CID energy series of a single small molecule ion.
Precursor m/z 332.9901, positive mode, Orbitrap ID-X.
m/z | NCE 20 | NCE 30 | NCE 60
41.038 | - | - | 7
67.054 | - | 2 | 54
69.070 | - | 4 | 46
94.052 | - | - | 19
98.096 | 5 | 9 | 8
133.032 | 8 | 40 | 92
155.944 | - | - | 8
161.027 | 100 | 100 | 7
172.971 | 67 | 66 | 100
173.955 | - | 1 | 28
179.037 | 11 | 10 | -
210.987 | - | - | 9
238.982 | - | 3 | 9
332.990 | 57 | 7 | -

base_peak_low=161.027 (C6H9O3S+); base_peak_high=172.971 (C5H6BrN2+)
Adduct: [M+H]+
Fragments: 172.971 C5H6BrN2+; 161.027 C6H9O3S+; 133.032 C5H9O2S+; 94.052 C5H6N2+; 69.070 C5H9+; 67.054 C5H7+
Formula: C11H13BrN2O3S
Smiles: c1(NC(=O)CC2CCS(=O)(=O)C2)ccc(Br)cn1
